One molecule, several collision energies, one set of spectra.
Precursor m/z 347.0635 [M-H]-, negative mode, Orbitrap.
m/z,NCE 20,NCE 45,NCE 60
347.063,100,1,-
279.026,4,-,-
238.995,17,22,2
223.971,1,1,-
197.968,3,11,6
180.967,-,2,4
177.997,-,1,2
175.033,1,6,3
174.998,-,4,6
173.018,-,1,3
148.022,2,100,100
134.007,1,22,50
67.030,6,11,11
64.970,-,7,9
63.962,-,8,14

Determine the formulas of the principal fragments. 238.995 C9H7N2O2S2-; 197.968 C7H4NO2S2-; 134.007 C7H4NS-; 67.030 C3H3N2-; 63.962 O2S-
Write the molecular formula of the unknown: C15H16N4O2S2
Connectivity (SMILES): C(C1CC(NS(=O)(=O)c2cnc3ccsc3c2)C1)n1cccn1
